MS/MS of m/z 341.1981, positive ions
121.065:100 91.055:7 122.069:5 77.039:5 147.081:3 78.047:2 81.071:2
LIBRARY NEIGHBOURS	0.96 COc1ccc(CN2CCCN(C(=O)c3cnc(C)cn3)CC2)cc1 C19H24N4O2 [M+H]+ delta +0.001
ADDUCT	[M+H]+
NEUTRAL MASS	340.1899
FORMULA	C19H24N4O2
DIAGNOSTIC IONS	77.039 = phenyl
SMILES	COc1ccc(C2(C(=O)NCc3nccc(N)n3)CCCCC2)cc1
NAME	N-[(4-aminopyrimidin-2-yl)methyl]-1-(4-methoxyphenyl)cyclohexane-1-carboxamide
INSTRUMENT	Bruker timsTOF Pro 2
COLLISION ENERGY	60 eV
CCS	189.1
